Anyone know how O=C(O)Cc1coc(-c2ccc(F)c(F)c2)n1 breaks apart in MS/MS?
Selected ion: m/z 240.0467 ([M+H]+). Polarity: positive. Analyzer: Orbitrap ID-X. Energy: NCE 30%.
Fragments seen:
139.035 / 100, 166.046 / 61 C9H6F2N+, 194.041 / 64 C10H6F2NO+,
212.052 / 11 C10H8F2NO2+
